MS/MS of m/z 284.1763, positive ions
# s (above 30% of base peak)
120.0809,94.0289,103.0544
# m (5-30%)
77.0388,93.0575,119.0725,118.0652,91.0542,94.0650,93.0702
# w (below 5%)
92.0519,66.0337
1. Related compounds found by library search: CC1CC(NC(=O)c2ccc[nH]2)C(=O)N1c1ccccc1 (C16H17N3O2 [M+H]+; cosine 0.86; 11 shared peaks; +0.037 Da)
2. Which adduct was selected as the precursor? [M+H]+
3. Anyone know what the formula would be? C17H21N3O
4. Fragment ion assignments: 120.0809 C8H10N+; 103.0544 C8H7+; 94.0289 C5H4NO+; 93.0575 C6H7N+; 77.0388 C6H5+
5. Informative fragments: 91.0542 = benzyl/tropylium; 77.0388 = phenyl
6. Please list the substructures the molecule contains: amide; tertiary amine; benzene ring; pyrrolidine
7. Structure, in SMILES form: O=C(Nc1ccc(CCN2CCCC2)cc1)c1cc[nH]c1
8. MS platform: Bruker timsTOF Pro 2
9. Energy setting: 60 eV
10. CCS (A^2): 174.6
